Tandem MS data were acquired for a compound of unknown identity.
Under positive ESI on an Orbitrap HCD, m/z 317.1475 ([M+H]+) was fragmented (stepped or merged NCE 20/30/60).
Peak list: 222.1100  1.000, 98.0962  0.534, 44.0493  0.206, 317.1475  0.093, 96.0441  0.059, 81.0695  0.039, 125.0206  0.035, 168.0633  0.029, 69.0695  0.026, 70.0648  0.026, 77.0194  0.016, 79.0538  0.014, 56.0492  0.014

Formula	C15H19F3N2O2
Smiles	O=C(CCC(F)(F)F)N1CCCC(COc2ccncc2)C1
